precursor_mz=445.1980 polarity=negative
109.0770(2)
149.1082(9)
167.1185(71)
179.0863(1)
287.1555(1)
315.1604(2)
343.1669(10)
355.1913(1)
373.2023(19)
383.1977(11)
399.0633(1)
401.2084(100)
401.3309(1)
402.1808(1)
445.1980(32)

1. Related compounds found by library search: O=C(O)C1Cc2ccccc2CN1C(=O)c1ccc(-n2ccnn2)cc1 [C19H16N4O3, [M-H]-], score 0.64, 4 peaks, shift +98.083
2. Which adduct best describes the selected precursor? [M-H]-
3. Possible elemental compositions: C21H32F2N2O4S (+0.4 ppm), C29H28F2O2 (-1.0 ppm), C14H32F2N8O2S2 (-1.1 ppm), C20H30F3N4O2P (-1.3 ppm), C24H26N6O3 (-3.1 ppm); 85 CHNOPSFCl formulas within 5 ppm
4. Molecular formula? C24H26N6O3
5. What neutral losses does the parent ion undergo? CO2 (carbon dioxide) to 401.2084
6. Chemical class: Benzenoids > Benzene and substituted derivatives > Biphenyls and derivatives
7. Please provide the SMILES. CCCc1nc(C(C)(C)O)c(C(=O)O)n1Cc1ccc(-c2ccccc2-c2nn[nH]n2)cc1
8. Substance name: Olmesartan
9. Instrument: Orbitrap ID-X
10. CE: 20% (normalized)
